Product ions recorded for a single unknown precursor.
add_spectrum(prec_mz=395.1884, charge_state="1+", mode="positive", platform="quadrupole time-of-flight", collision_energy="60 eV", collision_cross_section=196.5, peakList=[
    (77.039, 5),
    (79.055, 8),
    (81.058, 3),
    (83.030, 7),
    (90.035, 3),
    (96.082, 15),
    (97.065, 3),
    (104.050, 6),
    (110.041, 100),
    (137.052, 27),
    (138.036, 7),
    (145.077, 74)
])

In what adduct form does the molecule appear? [M+H]+. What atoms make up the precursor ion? C22H24FN4O2+. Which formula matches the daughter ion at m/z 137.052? C7H6FN2+. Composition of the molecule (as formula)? C22H23FN4O2. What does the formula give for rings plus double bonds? 13. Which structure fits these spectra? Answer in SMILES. OC1CC(Cn2ccnc2-c2ccccc2)CC1NC(=O)Cc1ccc(F)cn1. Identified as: rac-2-(5-fluoropyridin-2-yl)-N-[(1R,2R)-2-hydroxy-4-[(2-phenyl-1H-imidazol-1-yl)methyl]cyclopentyl]acetamide.
